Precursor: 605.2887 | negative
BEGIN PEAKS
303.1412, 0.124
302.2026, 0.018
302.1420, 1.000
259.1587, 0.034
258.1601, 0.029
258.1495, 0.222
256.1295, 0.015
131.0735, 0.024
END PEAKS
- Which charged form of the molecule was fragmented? [2M-H]-
- Proposed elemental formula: C17H21NO4
- Precursor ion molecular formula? C34H41N2O8-
- Structure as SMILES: O=C(CCC1CCCO1)Nc1ccc(C2CC2C(=O)O)cc1
- Which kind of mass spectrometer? Bruker timsTOF Pro 2
- Energy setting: stepped 20/40/60 eV
- CCS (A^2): 248.7
